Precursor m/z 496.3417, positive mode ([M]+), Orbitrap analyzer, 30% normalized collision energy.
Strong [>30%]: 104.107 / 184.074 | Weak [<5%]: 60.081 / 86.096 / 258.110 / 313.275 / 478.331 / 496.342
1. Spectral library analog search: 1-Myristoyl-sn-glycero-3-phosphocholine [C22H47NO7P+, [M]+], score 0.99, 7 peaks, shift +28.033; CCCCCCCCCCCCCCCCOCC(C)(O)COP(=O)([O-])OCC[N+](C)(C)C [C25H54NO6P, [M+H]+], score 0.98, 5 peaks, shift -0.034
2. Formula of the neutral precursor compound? C24H51NO7P+
3. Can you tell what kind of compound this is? Glycerophosphocholines
4. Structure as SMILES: CCCCCCCCCCCCCCCC(=O)OCC(O)COP(=O)(O)OCC[N+](C)(C)C
